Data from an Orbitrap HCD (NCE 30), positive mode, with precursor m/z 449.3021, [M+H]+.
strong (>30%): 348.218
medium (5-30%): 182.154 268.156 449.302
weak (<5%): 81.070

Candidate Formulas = C26H36N6O (-0.5 ppm), C25H46ClFOS (+1.4 ppm), C24H45ClO5 (-1.6 ppm), C24H46FO2PS (+1.8 ppm), C21H36F4N6 (+2.4 ppm); 28 CHNOPSFCl formulas within 5 ppm
Formula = C26H36N6O
Precursor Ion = C26H37N6O+
Class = Benzopyrazoles / Indazoles
Smiles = CC(C)c1c2cc(-c3ccnc(NC4CCC(NC5CCOCC5)CC4)n3)ccc2nn1C
